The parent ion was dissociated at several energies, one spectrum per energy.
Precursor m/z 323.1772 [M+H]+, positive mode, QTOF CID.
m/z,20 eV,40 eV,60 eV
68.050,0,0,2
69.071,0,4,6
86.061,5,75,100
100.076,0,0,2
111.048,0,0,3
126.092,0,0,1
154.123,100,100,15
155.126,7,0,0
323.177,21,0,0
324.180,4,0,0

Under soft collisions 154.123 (C9H16NO+) leads; under hard collisions 86.061 (C4H8NO+) leads.
Give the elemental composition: C17H23FN2O3
Which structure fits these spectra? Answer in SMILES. COc1cc(NC(=O)C2COCCN2CC2CCC2)ccc1F
